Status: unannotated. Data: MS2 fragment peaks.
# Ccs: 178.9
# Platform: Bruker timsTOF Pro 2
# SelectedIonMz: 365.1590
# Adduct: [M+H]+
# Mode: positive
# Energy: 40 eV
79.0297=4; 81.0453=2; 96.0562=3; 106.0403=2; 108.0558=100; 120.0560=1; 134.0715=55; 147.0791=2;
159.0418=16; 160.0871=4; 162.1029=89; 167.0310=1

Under [M+H]+, neutral M equals 365.1590 - 1.0073 = 364.1517 Da.
My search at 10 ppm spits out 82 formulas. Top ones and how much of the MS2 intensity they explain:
C18H19F3N4O +1.7 ppm, 100%
C16H16N10O +2.4 ppm, 100%
C16H24N6S2 +3.7 ppm, 100%
Peak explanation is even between C18H19F3N4O and C16H16N10O. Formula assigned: C18H19F3N4O (+1.7 ppm, RDBE 10).
Reading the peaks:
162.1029 C9H12N3+, loss of C9H8F3NO
160.0871 C9H10N3+, loss of C9H10F3NO
159.0418 C8H6F3+, loss of C10H14N4O
134.0715 C7H8N3+, loss of C11H12F3NO
108.0558 C5H6N3+, loss of C13H14F3NO
Cleaved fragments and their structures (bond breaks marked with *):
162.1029 *C1CCN(c2ncccn2)CC1
160.0871 *C1CCN(c2ncccn2)CC1
159.0418 *Cc1ccc(C(F)(F)F)cc1
Spectrum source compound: c1ccnc(N2CCC(NC(=O)Cc3ccc(C(F)(F)F)cc3)CC2)n1, C18H19F3N4O.
